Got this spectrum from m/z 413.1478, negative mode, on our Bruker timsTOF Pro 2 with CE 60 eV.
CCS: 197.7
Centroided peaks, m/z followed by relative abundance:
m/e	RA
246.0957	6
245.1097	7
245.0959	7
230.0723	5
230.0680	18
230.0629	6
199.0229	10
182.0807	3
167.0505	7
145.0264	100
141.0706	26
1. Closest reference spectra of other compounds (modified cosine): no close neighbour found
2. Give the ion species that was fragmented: [M-H]-
3. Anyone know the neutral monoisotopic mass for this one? 414.1555
4. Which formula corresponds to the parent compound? C23H21F3N2O2
5. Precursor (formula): C23H20F3N2O2-
6. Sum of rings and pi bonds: 13
7. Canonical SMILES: CC(NC(=O)CNC(=O)Cc1cccc2ccccc12)c1cccc(C(F)(F)F)c1
